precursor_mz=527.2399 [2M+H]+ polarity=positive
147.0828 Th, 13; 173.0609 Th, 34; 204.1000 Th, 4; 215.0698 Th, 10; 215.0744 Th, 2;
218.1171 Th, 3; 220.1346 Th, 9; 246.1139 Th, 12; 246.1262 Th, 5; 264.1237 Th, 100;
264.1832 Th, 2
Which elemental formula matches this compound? C14H17NO4
What's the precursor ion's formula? C28H35N2O8+
Identify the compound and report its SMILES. COc1ccc(C2C(C(=O)O)CCC(=O)N2C)cc1
Instrument: Bruker timsTOF Pro 2
CE: stepped 20/40/60 eV
Collision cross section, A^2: 234.3
